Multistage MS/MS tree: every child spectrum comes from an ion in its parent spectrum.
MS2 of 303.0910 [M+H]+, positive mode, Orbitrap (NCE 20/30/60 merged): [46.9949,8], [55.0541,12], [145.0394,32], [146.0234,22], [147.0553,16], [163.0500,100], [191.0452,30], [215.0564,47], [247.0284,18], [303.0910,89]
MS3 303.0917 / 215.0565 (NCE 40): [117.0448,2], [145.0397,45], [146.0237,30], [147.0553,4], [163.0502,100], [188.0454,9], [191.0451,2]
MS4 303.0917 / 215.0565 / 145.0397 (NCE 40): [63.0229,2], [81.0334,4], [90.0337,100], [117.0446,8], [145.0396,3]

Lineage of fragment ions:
C14H15N4O2S+, minus C4H8S gives C10H7N4O2+
Formula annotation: C14H14N4O2S
SMILES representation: c1ccc2c(=O)n3[nH]c(SCCCC)nc(=O)c3nc2c1
